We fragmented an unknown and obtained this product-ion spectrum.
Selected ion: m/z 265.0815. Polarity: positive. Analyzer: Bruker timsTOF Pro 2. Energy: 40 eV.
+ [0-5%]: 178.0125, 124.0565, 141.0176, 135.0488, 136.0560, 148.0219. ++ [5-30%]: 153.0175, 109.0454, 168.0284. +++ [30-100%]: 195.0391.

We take [M+H]+, so the intact neutral weighs 265.0815 - 1.0073 = 264.0742 Da.
Accurate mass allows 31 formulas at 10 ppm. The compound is C13H13FN2OS (+3.6 ppm, 8 rings plus double bonds).
Observed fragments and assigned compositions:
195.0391 C9H8FN2S+, loss of C4H6O
109.0454 C7H6F+, loss of C6H8N2OS; fluorobenzyl
Bond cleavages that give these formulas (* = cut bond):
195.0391 *Nc1nc(-c2ccc(F)cc2)cs1
These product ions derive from CC(C)C(=O)Nc1nc(-c2ccc(F)cc2)cs1, molecular formula C13H13FN2OS.
